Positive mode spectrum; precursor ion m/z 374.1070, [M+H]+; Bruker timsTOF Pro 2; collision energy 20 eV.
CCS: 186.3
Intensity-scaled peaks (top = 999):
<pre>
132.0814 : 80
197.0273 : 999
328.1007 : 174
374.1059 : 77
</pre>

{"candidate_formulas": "C19H19NO5S (+3.6 ppm), C13H19ClF3N3O4 (-5.1 ppm), C13H22Cl2FN3O4 (+6.9 ppm), C22H13F2N3O (-7.9 ppm); 121 CHNOPSFCl formulas within 10 ppm", "formula": "C19H19NO5S", "neutral_losses": "CH2O2 (formic acid (or H2O + CO)) to 328.1007", "rdbe": "11", "smiles": "Cc1ccc(S(C)(=O)=O)cc1C(=O)N1Cc2ccccc2CC1C(=O)O"}
